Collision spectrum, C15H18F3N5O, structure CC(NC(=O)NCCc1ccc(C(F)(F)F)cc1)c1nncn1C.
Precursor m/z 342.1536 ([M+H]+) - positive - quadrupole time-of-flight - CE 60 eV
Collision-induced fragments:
strong (>30%): 84.0562 [C3H6N3+] 110.0717 [C5H8N3+]
medium (5-30%): 133.0458 153.0518
weak (<5%): 127.0364 153.0780 [C6H9N4O+]
CCS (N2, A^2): 165.6
